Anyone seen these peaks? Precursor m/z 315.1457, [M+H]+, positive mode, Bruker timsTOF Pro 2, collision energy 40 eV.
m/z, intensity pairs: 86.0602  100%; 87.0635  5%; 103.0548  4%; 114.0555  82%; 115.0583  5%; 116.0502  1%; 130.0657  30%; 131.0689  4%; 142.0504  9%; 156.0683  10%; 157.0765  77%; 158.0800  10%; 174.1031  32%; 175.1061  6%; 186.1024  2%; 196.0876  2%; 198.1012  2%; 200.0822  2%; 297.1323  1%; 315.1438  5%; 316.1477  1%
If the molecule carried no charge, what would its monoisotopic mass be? 314.1379. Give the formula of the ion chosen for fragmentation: C16H19N4O3+. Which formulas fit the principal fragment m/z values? 174.1031 C10H12N3+, 157.0765 C10H9N2+, 130.0657 C9H8N+, 114.0555 C5H8NO2+, 86.0602 C4H8NO+. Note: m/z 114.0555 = C5H8NO2+. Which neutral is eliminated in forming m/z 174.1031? C6H7NO3. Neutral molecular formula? C16H18N4O3. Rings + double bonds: 10. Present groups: amide, lactam, benzene ring, morpholine, imidazole. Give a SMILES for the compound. C1OCCN(CC(=O)NCc2ccccc2-n2ccnc2)C1=O.
